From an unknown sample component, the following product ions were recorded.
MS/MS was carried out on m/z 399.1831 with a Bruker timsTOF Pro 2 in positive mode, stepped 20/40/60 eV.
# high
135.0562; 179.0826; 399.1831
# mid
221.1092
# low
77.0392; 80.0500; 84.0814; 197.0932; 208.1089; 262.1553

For [M+H]+ the neutral molecule weighs 399.1831 - 1.0073 = 398.1758.
Mass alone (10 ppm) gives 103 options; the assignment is C21H23FN4O3, error +1.0 ppm, RDBE 12.
How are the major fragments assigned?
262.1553 C14H20N3O2+, loss of C7H4FNO
221.1092 C12H14FN2O+, loss of C9H10N2O2
Structure: CC1Cc2c(C(=O)N3CCC(Oc4ccc(C#N)cc4F)CC3)n[nH]c2C(C)O1 (C21H23FN4O3).
